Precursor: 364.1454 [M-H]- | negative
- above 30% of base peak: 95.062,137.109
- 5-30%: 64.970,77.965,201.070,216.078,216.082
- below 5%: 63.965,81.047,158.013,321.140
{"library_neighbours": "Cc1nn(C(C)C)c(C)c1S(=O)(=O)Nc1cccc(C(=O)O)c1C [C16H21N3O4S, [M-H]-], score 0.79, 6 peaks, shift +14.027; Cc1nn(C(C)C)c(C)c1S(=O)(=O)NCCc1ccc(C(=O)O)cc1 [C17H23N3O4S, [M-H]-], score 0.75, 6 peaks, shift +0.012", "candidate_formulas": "C16H20F5N3O (+0.1 ppm), C24H19N3O (-0.4 ppm), C16H23N5O3S (+1.4 ppm), C15H28ClN3O3S (-3.6 ppm), C12H27Cl2F2N5O (-9.3 ppm); 71 CHNOPSFCl formulas within 10 ppm", "formula": "C16H23N5O3S", "precursor_ion": "C16H22N5O3S-", "fragments": "201.070 C8H13N2O2S-, 137.109 C8H13N2-, 95.062 C5H7N2-, 77.965 NO2S-, 64.970 HO2S-", "smiles": "Cc1nn(C(C)C)c(C)c1S(=O)(=O)NCc1cccc(NC(N)=O)c1", "instrument": "Bruker timsTOF Pro 2", "collision_energy": "60 eV", "ccs": "188.0"}
